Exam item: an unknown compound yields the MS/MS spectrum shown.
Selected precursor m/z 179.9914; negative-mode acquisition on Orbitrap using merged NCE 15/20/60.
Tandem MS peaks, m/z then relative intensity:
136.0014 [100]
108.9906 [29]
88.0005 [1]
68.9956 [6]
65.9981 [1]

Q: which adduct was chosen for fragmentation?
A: [M-H]-
Q: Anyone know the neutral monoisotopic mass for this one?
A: 180.9987
Q: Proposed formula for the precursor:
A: C5HF3NO3-
Q: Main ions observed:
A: 136.0014 C4HF3NO-; 68.9956 CF3-
Q: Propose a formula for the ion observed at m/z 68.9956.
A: CF3-
Q: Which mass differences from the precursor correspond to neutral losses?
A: CO2 (carbon dioxide) to 136.0014
Q: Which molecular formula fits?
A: C5H2F3NO3
Q: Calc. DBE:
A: 4
Q: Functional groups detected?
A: carboxylic acid; trifluoromethyl
Q: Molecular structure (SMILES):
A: O=C(O)c1ocnc1C(F)(F)F
